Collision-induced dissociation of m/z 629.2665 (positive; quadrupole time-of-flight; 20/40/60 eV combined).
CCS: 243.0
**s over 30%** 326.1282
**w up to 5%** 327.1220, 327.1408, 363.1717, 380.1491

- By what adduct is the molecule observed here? [2M+Na]+
- neutral_monoisotopic_mass: 303.1383
- What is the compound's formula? C16H18FN3O2
